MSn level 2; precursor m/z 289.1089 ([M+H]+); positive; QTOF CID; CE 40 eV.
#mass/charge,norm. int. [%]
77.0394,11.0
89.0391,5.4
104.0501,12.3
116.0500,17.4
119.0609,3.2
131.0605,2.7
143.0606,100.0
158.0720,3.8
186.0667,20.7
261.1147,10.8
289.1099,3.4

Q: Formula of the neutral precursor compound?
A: C17H12N4O
Q: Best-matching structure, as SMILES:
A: Cc1ccc2ncn3nc(-c4ccccc4)c(=O)nc3c2c1
Q: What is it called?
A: 10-methyl-3-phenyl-2H-[1,2,4]triazino[2,3-c]quinazolin-2-one
